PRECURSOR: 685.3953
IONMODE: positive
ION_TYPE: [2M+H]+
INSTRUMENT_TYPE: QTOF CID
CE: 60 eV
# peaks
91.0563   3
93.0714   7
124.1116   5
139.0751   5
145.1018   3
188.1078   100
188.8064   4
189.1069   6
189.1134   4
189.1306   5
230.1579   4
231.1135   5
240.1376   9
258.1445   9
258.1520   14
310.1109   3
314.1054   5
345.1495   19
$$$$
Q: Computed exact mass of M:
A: 342.1943
Q: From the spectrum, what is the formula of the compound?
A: C20H26N2O3
Q: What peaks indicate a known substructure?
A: 91.0563 = benzyl/tropylium
Q: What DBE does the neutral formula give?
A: 9
Q: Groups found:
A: amide, lactam, benzene ring
Q: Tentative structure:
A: O=C(NCc1ccc(CN2CCCC2=O)cc1)C1CC12CCOCC2
Q: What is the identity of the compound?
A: N-({4-[(2-oxopyrrolidin-1-yl)methyl]phenyl}methyl)-6-oxaspiro[2.5]octane-1-carboxamide
